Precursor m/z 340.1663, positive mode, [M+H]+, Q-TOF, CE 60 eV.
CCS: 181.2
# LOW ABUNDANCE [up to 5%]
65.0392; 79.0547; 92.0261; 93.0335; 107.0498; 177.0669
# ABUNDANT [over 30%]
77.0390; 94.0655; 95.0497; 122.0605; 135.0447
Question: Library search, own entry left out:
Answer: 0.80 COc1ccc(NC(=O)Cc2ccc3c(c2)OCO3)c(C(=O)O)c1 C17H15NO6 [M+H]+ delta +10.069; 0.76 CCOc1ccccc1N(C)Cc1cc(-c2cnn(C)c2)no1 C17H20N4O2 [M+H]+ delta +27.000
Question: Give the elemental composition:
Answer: C19H21N3O3
Question: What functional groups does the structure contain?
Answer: methoxy, aniline nitrogen, benzene ring
Question: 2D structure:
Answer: COc1ccccc1-c1nnc(CNc2ccccc2OC(C)C)o1
Question: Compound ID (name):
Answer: N-{[5-(2-methoxyphenyl)-1,3,4-oxadiazol-2-yl]methyl}-2-(propan-2-yloxy)aniline
